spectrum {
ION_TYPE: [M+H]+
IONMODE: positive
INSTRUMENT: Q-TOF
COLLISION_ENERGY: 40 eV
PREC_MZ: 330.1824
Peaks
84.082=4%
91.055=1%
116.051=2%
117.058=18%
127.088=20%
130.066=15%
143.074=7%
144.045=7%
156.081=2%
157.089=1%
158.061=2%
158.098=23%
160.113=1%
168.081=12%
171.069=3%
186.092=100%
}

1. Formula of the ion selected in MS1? C18H24N3O3+
2. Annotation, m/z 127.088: C6H11N2O+
3. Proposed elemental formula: C18H23N3O3
4. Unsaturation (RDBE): 9
5. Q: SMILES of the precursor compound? CCCn1c(C(=O)OCC2CCCN2C(N)=O)cc2ccccc21
